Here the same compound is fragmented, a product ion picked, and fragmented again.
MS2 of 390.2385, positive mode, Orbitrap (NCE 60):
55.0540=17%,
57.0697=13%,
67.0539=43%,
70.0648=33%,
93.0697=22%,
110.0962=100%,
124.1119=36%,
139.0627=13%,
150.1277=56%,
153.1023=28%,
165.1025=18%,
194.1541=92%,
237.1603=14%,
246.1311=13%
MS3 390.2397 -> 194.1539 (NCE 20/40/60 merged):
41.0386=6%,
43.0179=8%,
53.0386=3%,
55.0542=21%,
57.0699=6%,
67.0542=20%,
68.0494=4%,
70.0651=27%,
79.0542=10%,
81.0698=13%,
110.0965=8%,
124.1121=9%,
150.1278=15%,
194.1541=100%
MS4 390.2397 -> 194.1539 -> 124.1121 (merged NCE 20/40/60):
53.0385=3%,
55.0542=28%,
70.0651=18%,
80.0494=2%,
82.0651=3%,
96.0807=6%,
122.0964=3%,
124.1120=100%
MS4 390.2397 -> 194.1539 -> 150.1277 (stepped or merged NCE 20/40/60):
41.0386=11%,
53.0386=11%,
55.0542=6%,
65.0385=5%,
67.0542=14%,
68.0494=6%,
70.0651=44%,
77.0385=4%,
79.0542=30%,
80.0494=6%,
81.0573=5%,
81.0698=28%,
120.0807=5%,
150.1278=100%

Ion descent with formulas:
C21H32N3O4+ -(C9H12N2O3)-> C12H20NO+ -(C4H6O)-> C8H14N+
C21H32N3O4+ -(C9H12N2O3)-> C12H20NO+ -(C2H4O)-> C10H16N+
adduct	[M+H]+
formula	C21H31N3O4
smiles	COc1cccc(NC(=O)NC2CC3CCC(C2)N3C2CCOCC2)c1OC
